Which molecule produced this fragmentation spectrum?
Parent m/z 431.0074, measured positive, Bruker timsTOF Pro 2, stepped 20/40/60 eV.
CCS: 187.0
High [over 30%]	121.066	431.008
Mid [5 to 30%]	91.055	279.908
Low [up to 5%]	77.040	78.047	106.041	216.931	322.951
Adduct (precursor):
[M+H]+
What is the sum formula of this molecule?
C16H16BrFN2O4S
Note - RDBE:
9
Propose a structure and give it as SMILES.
COc1cccc(CN(C)C(=O)c2cc(F)cc(S(N)(=O)=O)c2Br)c1
